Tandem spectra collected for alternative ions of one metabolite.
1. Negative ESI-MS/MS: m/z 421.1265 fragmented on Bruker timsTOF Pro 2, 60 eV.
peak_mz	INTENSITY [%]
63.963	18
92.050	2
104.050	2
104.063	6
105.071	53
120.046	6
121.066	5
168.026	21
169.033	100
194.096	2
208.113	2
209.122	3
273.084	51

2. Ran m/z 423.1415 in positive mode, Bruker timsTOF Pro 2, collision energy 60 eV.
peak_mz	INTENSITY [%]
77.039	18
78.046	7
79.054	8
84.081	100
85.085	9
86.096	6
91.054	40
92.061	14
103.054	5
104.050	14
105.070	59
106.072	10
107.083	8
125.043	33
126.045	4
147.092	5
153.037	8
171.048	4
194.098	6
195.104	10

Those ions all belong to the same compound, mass 422.1338 from 421.1265 as [M-H]-; 422.1342 from 423.1415 as [M+H]+.
Question: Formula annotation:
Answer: C20H26N2O4S2
Question: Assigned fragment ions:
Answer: from the [M+H]+ precursor, 125.043 C7H9S+, 105.070 C8H9+, 91.054 C7H7+, 84.081 C5H10N+, 77.039 C6H5+
Question: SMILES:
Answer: N1(S(=O)(=O)c2ccc(C)c(NS(=O)(=O)c3ccc(C)cc3C)c2)CCCCC1
Question: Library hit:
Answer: 2,4-dimethyl-N-[2-methyl-5-(piperidine-1-sulfonyl)phenyl]benzene-1-sulfonamide
